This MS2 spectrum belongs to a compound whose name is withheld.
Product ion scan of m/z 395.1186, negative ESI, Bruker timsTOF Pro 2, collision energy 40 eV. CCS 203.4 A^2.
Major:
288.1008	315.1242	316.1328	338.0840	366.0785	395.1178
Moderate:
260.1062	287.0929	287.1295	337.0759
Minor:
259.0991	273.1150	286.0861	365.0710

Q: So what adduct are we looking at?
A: [M-H]-
Q: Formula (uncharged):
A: C20H20N4O3S
Q: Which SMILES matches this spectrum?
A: CCN1C(=O)CCc2cc(Nc3ncnc4ccc(S(C)(=O)=O)cc34)ccc21
Q: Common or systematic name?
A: 1-ethyl-6-[(6-methanesulfonylquinazolin-4-yl)amino]-1,2,3,4-tetrahydroquinolin-2-one
